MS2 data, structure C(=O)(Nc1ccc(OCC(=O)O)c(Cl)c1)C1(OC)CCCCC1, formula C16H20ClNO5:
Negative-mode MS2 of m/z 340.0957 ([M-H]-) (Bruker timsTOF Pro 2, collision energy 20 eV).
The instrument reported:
282.0901|100 = C14H17ClNO3-; 281.0822|75 = C14H16ClNO3-; 340.0952|28 = C16H19ClNO5-; 167.9864|17 = C7H3ClNO2-; 296.1066|11 = C15H19ClNO3-; 156.1029|4 = C8H14NO2-; 221.0744|2 = C13H14ClO-
